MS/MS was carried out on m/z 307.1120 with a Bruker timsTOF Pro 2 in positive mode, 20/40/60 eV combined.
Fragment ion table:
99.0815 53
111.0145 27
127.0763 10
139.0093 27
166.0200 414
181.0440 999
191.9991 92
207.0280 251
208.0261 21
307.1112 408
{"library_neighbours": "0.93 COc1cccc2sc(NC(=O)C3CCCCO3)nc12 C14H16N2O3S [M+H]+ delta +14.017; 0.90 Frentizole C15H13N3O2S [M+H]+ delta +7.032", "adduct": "[M+H]+", "neutral_mass": "306.1038", "formula": "C15H18N2O3S", "precursor_ion": "C15H19N2O3S+", "smiles": "O1CCCC(C(=O)Nc2nc3c(OC)cccc3s2)C1C"}
